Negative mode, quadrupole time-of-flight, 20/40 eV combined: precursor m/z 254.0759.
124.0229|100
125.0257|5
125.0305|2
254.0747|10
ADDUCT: [M-H]-
CANDIDATE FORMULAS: C8H12F3N3O3 (+0.4 ppm), C14H13N3S (+0.6 ppm), C11H14FN3OS (-3.9 ppm); 18 CHNOPSFCl formulas within 10 ppm
FORMULA: C14H13N3S
RDBE: 10
GROUPS: aniline nitrogen; nitrile; benzene ring; thiazole
SMILES: N#Cc1ccc(NCc2cnc(C3CC3)s2)cc1
